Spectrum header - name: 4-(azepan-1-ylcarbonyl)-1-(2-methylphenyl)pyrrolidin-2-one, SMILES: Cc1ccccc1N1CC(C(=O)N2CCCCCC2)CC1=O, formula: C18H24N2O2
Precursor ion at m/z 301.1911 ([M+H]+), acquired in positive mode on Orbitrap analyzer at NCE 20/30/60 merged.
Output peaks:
Masse 120.0804 Int. 1.00; Masse 301.1911 Int. 0.49; Masse 182.1173 Int. 0.40; Masse 154.1223 Int. 0.14; Masse 91.0539 Int. 0.06; Masse 212.0819 Int. 0.05; Masse 100.1116 Int. 0.03; Masse 100.0390 Int. 0.02
